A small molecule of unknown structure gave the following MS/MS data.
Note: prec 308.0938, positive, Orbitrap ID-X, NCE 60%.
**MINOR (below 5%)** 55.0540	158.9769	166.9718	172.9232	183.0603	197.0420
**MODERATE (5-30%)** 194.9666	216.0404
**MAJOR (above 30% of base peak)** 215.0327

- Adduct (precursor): [M+H]+
- What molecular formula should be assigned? C16H18FNS2
- SMILES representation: CSc1ccc(Sc2ccc(F)cc2CN(C)C)cc1
